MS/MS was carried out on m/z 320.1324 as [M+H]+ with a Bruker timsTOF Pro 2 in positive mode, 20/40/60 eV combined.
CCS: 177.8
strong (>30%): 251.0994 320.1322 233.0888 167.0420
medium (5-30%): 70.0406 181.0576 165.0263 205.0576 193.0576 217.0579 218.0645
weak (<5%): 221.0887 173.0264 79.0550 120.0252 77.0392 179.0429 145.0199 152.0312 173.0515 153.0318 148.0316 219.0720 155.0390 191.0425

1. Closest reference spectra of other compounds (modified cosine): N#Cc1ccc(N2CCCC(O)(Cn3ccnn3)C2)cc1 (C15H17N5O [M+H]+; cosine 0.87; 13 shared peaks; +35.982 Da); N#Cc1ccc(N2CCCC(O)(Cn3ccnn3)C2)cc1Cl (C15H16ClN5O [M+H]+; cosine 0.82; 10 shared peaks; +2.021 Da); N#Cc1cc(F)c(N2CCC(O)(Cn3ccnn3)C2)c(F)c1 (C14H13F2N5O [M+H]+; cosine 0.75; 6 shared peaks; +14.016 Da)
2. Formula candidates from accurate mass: C17H19ClFN3 (-0.1 ppm), C15H15F2N5O (+2.1 ppm), C15H18FN5S (-4.9 ppm), C14H19F2NO5 (+6.2 ppm), C9H18ClN9O2 (-6.5 ppm); 41 CHNOPSFCl formulas within 10 ppm
3. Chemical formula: C15H15F2N5O
4. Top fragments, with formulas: 251.0994 C13H13F2N2O+, 233.0888 C13H11F2N2+, 181.0576 C9H7F2N2+, 167.0420 C8H5F2N2+, 70.0406 C2H4N3+
5. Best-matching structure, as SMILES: N#Cc1cc(F)c(N2CCCC(O)(Cn3ccnn3)C2)c(F)c1
